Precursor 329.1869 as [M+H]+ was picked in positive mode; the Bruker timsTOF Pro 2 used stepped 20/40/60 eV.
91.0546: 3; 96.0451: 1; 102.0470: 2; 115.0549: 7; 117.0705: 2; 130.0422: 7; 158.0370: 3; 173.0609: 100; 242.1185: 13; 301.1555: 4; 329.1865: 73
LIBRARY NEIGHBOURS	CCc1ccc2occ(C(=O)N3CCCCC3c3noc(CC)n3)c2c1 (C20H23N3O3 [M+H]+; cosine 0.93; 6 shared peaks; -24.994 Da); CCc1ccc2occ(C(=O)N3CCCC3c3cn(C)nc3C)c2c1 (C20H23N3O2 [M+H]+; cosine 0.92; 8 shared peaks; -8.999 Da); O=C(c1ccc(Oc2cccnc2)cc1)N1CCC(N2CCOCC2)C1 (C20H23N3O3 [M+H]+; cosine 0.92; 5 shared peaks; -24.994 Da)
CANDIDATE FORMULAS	C19H24N2O3 (+2.8 ppm), C9H22F2N8O3 (+4.1 ppm), C12H29FN4OS2 (+9.0 ppm); 37 CHNOPSFCl formulas within 10 ppm
FORMULA	C19H24N2O3
FRAGMENTS	301.1555 C17H21N2O3+, 242.1185 C15H16NO2+, 173.0609 C11H9O2+, 130.0422 C9H6O+, 115.0549 C9H7+, 91.0546 C7H7+
DIAGNOSTIC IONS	91.0546 = benzyl/tropylium
SMILES	CCc1ccc2occ(C(=O)N3CCC(N4CCC(O)C4)C3)c2c1
